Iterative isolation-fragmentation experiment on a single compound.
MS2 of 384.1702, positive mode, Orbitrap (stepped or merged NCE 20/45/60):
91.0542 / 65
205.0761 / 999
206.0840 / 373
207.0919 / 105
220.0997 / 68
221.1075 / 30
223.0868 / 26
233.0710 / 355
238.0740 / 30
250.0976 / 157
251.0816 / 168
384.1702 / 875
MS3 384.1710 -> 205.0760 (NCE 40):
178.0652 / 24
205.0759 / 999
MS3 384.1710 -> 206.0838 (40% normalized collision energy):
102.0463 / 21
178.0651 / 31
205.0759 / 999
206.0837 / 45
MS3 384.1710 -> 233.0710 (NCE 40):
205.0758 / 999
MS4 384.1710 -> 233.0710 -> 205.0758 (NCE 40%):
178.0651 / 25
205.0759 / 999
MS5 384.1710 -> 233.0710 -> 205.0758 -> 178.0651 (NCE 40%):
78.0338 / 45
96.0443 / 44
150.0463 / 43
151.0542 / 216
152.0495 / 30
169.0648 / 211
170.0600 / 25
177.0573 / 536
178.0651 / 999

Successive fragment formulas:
C24H22N3O2+ -(C10H13NO2)-> C14H9N2+
C24H22N3O2+ -(C10H12NO2)-> C14H10N2+
C24H22N3O2+ -(C9H13NO)-> C15H9N2O+ -(CO)-> C14H9N2+ -(CHN)-> C13H8N+
{"adduct": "[M+H]+", "formula": "C24H21N3O2", "smiles": "O=C(NC(CO)Cc1ccccc1)c1cc(-c2ccccn2)nc2ccccc12"}
